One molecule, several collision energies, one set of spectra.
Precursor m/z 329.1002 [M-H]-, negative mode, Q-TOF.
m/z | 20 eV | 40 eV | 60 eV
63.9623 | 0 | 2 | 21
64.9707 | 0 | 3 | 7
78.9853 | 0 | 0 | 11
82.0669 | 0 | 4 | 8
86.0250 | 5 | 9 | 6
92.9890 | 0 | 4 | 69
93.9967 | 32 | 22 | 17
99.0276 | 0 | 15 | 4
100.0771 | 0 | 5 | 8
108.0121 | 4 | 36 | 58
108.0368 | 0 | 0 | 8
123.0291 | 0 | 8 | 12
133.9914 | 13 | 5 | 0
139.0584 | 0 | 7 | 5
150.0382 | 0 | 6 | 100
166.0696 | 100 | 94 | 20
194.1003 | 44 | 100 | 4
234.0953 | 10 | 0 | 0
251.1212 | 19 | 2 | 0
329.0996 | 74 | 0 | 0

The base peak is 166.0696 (C9H12NS-) when the collision energy is low and 150.0382 (C8H8NS-) when it is high.
Q: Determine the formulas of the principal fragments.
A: 234.0953 C13H16NOS-, 194.1003 C11H16NS-, 166.0696 C9H12NS-, 150.0382 C8H8NS-, 133.9914 C3H4NO3S-, 108.0121 C2H6NO2S-, 93.9967 CH4NO2S-, 92.9890 CH3NO2S-
Q: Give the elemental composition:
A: C14H22N2O3S2
Q: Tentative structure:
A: CNS(=O)(=O)CC(=O)N(Cc1cc2c(s1)CCC2)C(C)C
Q: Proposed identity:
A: N-({4H,5H,6H-cyclopenta[b]thiophen-2-yl}methyl)-2-(methylsulfamoyl)-N-(propan-2-yl)acetamide
